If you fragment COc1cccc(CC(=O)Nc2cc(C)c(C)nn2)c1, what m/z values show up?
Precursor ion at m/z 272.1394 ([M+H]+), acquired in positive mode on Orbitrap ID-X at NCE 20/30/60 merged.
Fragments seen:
30-100% | 124.087 / 272.140
5-30% | 81.057 / 91.054 / 121.065
0-5% | 79.054 / 80.049 / 95.049 / 149.060
